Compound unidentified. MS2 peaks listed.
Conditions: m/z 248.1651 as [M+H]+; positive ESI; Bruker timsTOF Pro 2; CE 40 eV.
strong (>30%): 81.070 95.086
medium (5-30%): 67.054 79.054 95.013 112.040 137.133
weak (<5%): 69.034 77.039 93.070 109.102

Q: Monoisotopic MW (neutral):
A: 247.1572
Q: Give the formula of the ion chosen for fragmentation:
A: C15H22NO2+
Q: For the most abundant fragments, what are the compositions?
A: 137.133 C10H17+, 112.040 C5H6NO2+, 95.086 C7H11+, 95.013 C5H3O2+, 81.070 C6H9+, 79.054 C6H7+, 69.034 C4H5O+, 67.054 C5H7+
Q: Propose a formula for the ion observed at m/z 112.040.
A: C5H6NO2+
Q: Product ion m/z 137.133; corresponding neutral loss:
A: C5H5NO2
Q: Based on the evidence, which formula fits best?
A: C15H21NO2
Q: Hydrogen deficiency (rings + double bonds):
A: 6
Q: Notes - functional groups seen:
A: amide; furan
Q: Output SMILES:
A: CC1(C)C2CCC1(C)C(NC(=O)c1ccoc1)C2
